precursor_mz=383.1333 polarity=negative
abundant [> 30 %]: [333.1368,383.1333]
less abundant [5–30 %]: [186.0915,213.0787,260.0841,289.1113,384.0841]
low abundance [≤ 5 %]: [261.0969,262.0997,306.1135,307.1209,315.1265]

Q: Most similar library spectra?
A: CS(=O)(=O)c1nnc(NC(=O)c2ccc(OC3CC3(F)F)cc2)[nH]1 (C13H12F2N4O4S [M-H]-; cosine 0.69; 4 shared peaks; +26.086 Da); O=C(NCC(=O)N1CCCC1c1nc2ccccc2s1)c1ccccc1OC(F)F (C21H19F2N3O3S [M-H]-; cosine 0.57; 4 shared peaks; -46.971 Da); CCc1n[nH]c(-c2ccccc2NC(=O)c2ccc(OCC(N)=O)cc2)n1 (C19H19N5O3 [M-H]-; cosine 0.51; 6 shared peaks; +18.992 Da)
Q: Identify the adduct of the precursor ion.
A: [M-H]-
Q: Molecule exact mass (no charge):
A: 384.1398
Q: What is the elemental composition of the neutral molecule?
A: C20H18F2N4O2
Q: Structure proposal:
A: CCc1n[nH]c(-c2ccccc2NC(=O)c2ccc(OC3CC3(F)F)cc2)n1
Q: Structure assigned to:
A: 4-(2,2-difluorocyclopropoxy)-N-[2-(3-ethyl-1H-1,2,4-triazol-5-yl)phenyl]benzamide
Q: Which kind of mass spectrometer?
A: Bruker timsTOF Pro 2
Q: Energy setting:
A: stepped 20/40/60 eV
Q: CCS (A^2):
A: 196.2
